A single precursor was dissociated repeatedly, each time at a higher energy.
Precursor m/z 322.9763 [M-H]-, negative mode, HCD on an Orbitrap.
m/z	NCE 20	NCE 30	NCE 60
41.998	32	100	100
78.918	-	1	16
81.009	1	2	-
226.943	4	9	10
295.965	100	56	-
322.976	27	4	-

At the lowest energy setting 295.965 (C8H6BrF3N3O-) is the base peak; at the highest, 41.998 (CNO-) is.
- What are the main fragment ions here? 295.965 C8H6BrF3N3O-, 226.943 C5H3BrF3N2-, 78.918 Br-, 41.998 CNO-
- what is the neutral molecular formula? C9H8BrF3N4O
- Deduced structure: Cc1c(Br)c(C(F)(F)F)nn1CC(=O)NCC#N
